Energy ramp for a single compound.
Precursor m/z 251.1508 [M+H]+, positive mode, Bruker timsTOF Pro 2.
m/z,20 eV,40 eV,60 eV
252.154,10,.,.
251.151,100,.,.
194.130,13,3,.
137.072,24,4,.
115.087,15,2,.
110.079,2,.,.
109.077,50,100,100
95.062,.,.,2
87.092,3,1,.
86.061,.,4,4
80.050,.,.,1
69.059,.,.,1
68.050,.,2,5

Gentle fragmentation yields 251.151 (C12H19N4O2+) as the main ion, while stronger fragmentation makes 109.077 (C6H9N2+) the main ion.
Main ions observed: 194.130 C10H16N3O+, 137.072 C7H9N2O+, 115.087 C5H11N2O+, 109.077 C6H9N2+
Write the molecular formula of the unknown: C12H18N4O2
Output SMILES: Cc1n[nH]c(C)c1CC(=O)N1CCN(C)C(=O)C1
